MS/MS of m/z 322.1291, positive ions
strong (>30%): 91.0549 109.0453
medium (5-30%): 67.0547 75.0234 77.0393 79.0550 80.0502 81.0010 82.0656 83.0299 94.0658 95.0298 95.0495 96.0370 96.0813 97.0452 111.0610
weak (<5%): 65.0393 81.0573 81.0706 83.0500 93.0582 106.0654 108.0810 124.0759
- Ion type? [M+H]+
- Which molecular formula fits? C14H21F2NO3S
- formula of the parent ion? C14H22F2NO3S+
- Major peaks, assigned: 111.0610 C7H8F+; 109.0453 C7H6F+; 97.0452 C6H6F+; 96.0813 C6H10N+; 96.0370 C6H5F+; 82.0656 C5H8N+; 81.0010 CH5O2S+; 67.0547 C5H7+
- Which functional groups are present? amide, sulfone, piperidine
- Proposed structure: CC12CCN(C(=O)CC3(CS(C)(=O)=O)CC3)CC1C2(F)F
- Instrument: Bruker timsTOF Pro 2
- CE: 60 eV
- CCS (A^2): 167.4
